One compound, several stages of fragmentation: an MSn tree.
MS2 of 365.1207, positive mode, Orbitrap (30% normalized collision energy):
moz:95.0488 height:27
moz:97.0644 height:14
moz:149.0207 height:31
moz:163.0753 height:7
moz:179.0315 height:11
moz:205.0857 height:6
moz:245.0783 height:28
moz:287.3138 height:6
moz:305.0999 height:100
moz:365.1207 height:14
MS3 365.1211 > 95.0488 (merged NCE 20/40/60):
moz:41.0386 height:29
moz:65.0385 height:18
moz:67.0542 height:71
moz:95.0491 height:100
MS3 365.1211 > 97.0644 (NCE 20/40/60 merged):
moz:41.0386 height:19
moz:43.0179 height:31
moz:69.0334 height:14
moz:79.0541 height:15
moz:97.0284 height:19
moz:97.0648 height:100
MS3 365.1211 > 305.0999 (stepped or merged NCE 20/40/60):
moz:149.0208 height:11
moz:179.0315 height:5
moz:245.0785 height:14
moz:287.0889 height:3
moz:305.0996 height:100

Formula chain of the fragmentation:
C16H22NaO8+ -(C10H15NaO7)-> C6H7O+
C16H22NaO8+ -(C10H13NaO7)-> C6H9O+
C16H22NaO8+ -(C2H4O2)-> C14H18NaO6+
1. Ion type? [M+Na]+
2. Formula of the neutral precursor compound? C16H22O8
3. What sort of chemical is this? Carboxylic acids and derivatives / Tricarboxylic acids and derivatives
4. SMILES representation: CC(=O)OC(C)C(C=CC(O)C(O)C1CC=CC(=O)O1)OC(C)=O
5. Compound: 6-(1,2-Dihydroxy-5,6-diacetoxy-3-heptenyl)-5,6-dihydro-2H-pyran-2-one
6. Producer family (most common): Lamiaceae
